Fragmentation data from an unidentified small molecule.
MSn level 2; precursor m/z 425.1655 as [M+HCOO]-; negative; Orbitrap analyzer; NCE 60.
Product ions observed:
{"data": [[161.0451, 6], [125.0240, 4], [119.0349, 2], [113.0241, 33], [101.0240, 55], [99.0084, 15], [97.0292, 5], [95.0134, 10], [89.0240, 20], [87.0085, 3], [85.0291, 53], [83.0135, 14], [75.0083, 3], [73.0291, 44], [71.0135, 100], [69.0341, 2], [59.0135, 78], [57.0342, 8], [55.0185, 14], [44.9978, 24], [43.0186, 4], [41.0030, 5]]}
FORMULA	C16H28O10
SMILES	OC1(CO)COC(OCC2OC(OC(C)(C)C=C)C(O)C(O)C2O)C1O
